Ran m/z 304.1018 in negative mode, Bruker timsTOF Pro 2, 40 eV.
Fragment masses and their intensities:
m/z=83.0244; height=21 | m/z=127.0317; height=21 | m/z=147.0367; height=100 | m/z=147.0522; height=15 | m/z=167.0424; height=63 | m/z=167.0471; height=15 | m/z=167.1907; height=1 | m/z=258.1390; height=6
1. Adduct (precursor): [M-H]-
2. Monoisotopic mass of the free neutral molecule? 305.1088
3. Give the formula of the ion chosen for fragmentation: C14H12F2N5O-
4. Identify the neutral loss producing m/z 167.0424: C6H7N3O
5. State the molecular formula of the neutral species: C14H13F2N5O
6. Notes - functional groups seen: amide; secondary amine; nitrile; pyridine; pyrrolidine; imidazole
7. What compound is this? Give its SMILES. N#CC1CNCC1NC(=O)c1c(C(F)F)nc2ccccn12
